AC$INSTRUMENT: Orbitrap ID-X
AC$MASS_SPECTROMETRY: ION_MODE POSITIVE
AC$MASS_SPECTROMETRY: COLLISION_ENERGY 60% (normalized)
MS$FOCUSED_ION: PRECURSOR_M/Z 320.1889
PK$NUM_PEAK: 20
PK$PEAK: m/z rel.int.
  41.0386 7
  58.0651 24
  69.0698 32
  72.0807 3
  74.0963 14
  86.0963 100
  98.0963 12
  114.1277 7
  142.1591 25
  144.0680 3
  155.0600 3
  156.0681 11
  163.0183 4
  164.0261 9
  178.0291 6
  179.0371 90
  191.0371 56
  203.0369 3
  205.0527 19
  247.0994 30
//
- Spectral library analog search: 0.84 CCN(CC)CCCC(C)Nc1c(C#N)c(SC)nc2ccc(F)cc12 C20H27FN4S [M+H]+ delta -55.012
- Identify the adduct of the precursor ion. [M+H]+
- Which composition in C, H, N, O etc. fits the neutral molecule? C18H26ClN3
- Can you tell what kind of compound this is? Quinolines and derivatives / Aminoquinolines and derivatives
- Canonical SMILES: CCN(CC)CCCC(C)Nc1ccnc2cc(Cl)ccc12
- What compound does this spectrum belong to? Chloroquine
